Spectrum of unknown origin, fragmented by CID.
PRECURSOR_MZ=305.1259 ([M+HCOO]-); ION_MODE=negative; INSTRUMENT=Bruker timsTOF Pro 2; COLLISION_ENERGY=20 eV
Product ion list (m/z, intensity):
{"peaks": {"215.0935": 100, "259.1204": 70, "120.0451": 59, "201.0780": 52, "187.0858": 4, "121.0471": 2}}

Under [M+HCOO]-, neutral M equals 305.1259 - 44.9982 = 260.1277 Da.
Mass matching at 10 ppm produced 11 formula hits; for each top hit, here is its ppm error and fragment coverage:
C13H16N4O2 +1.4 ppm, 99%
C8H19F3N4S -2.1 ppm, 80%
C8H17ClN8 +4.7 ppm, 99%
C11H21N2O3P -4.9 ppm, 99%
Peak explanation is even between C13H16N4O2 and C8H17ClN8. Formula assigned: C13H16N4O2 (+1.4 ppm, RDBE 8).
Major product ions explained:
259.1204 C13H15N4O2-, loss of formic acid from the adduct (CH2O2)
215.0935 C11H11N4O-, loss of C3H6O3
201.0780 C10H9N4O-, loss of C4H8O3
120.0451 C7H6NO-, loss of C7H11N3O3
Structural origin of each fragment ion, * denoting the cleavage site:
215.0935 *Cn1cc(CNC(=O)c2ccccc2)nn1
201.0780 *n1cc(CNC(=O)c2ccccc2)nn1
120.0451 *NC(=O)c1ccccc1
All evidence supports C13H16N4O2 with the connectivity CC(O)Cn1cc(CNC(=O)c2ccccc2)nn1.
